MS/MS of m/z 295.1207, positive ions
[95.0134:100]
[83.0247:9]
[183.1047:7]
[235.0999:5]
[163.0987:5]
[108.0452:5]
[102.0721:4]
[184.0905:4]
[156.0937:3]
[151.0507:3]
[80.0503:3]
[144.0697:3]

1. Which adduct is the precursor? [M+H]+
2. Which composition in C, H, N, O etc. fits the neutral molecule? C13H15FN4O3
3. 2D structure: Cc1nnc(N2CC(F)CC2CNC(=O)c2ccoc2)o1
4. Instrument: Bruker timsTOF Pro 2
5. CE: 40 eV
6. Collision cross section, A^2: 165.0
